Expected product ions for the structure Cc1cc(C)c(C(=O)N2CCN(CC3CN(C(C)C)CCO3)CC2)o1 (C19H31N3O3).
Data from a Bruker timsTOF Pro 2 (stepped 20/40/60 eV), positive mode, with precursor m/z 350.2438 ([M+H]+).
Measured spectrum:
100.0761 3
109.0651 4
116.1078 2
123.0445 86
127.0872 3
142.1231 17
166.0867 11
180.1020 2
192.1025 5
221.1291 7
350.2447 100
CCS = 181.7
